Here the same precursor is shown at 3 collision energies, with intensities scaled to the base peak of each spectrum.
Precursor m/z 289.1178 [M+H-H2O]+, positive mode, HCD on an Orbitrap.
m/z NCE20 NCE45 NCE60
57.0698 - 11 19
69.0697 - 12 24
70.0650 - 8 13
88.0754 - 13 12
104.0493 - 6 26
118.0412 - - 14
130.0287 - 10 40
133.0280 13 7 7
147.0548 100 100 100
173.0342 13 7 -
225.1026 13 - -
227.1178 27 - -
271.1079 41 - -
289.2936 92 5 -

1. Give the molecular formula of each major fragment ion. 271.1079 C15H15N2O3+, 227.1178 C14H15N2O+, 225.1026 C14H13N2O+, 173.0342 C9H5N2O2+, 147.0548 C8H7N2O+, 133.0280 C8H5O2+, 130.0287 C8H4NO+, 104.0493 C7H6N+
2. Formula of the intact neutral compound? C15H18N2O5
3. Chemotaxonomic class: Benzene and substituted derivatives / Benzoic acids and derivatives
4. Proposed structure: C(CCCCC(=O)NN=Cc1ccccc1C(=O)O)C(=O)O
5. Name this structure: IDE1
